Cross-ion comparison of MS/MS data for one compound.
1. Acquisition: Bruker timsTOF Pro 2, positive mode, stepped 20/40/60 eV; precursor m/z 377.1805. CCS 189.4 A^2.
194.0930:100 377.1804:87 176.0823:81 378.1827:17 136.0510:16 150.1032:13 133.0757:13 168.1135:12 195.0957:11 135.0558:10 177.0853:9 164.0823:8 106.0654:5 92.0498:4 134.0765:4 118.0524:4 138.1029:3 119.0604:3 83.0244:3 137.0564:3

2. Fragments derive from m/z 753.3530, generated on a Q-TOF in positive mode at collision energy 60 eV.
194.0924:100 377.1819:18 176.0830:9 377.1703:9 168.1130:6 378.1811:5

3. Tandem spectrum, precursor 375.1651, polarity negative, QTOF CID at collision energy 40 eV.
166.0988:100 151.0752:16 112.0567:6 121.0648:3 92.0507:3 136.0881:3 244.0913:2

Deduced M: 376.1732 from 377.1805 as [M+H]+, 376.1729 from 753.3530 as [2M+H]+, 376.1724 from 375.1651 as [M-H]-.
1. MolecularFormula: C16H23F3N4O3
2. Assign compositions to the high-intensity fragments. from the [M-H]- precursor, 166.0988 C8H12N3O-
3. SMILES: c1(NC(=O)NC(CC2CCCO2)C(F)(F)F)cc(C2CCCO2)nn1C
4. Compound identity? 3-[1-methyl-3-(oxolan-2-yl)-1H-pyrazol-5-yl]-1-[1,1,1-trifluoro-3-(oxolan-2-yl)propan-2-yl]urea
